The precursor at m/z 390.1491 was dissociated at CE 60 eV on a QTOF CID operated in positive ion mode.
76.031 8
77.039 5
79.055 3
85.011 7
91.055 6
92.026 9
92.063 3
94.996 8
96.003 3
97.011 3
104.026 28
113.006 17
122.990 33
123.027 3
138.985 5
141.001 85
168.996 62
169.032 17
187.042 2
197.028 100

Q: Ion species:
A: [M+H]+
Q: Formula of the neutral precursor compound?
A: C19H23N3O4S
Q: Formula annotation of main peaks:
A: 197.028 C9H9O3S+, 169.032 C8H9O2S+, 168.996 C7H5O3S+, 141.001 C6H5O2S+, 122.990 C6H3OS+, 113.006 C5H5OS+, 94.996 C5H3S+, 76.031 C6H4+
Q: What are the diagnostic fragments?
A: 77.039 = phenyl
Q: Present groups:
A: amide; sulfone; benzene ring; piperidine
Q: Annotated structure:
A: CCS(=O)(=O)c1cccc(C(=O)N2CCCC(c3noc(C4CC4)n3)C2)c1
